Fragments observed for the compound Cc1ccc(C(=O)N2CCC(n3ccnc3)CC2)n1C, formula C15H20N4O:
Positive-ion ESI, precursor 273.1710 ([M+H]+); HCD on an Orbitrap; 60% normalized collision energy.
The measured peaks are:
strong (>30%): 122.060
medium (5-30%): 67.054 94.065
weak (<5%): 53.038 108.081
